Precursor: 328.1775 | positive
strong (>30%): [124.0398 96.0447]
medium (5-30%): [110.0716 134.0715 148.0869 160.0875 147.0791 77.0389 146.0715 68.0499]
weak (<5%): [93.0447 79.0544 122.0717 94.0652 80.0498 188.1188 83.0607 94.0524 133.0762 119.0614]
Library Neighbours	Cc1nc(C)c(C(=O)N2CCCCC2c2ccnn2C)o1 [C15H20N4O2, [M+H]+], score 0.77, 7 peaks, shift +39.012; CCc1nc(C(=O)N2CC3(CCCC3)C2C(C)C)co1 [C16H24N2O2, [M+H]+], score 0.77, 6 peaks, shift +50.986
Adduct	[M+H]+
Candidate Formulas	C17H21N5O2 (+2.1 ppm), C13H26FNO7 (+2.7 ppm), C12H19F2N9 (-8.9 ppm), C15H31Cl2NO2 (-9.1 ppm); 30 CHNOPSFCl formulas within 10 ppm
Formula	C17H21N5O2
Precursor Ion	C17H22N5O2+
Rdbe	10
Groups	amide; piperazine; pyrrolidine; pyrimidine
Smiles	CCc1nc(C(=O)N2CC3CCC(C2)N3c2cc(C)ncn2)co1
Name	3-(2-ethyl-1,3-oxazole-4-carbonyl)-8-(6-methylpyrimidin-4-yl)-3,8-diazabicyclo[3.2.1]octane
Instrument	Bruker timsTOF Pro 2
Collision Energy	60 eV
Ccs	183.6
